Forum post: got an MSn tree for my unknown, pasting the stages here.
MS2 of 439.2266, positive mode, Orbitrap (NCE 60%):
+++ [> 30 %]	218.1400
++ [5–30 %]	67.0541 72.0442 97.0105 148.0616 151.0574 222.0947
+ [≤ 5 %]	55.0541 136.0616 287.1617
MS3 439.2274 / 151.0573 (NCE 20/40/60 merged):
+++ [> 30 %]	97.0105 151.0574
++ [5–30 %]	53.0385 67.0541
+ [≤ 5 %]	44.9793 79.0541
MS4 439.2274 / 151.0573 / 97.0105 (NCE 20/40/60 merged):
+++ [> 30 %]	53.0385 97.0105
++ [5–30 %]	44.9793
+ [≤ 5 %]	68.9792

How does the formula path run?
C23H31N6OS+, minus C14H20N6O gives C9H11S+, minus C4H6 gives C5H5S+
{"adduct": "[M+H]+", "formula": "C23H30N6OS", "smiles": "O=C(NCCn1ncc2c(N3CCCCCC3)ncnc21)C1(c2cccs2)CCCC1"}
